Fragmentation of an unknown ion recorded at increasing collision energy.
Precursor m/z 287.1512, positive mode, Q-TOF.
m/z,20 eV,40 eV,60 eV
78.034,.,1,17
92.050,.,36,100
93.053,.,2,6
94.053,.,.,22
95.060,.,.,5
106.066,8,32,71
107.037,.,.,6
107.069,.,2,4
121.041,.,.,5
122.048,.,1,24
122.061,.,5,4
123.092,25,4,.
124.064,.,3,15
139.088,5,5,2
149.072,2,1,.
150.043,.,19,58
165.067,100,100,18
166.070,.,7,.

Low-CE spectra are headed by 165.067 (C8H9N2O2+); high-CE spectra are headed by 92.050 (C6H6N+).
Adduct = [M+H]+
Fragments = 165.067 C8H9N2O2+; 150.043 C7H6N2O2+; 124.064 C6H8N2O+; 123.092 C7H11N2+; 122.048 C6H6N2O+; 106.066 C7H8N+; 94.053 C5H6N2+; 92.050 C6H6N+
Formula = C15H18N4O2
Smiles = c1cc(OC)c(NC(=O)NC(C)c2ccccn2)nc1C
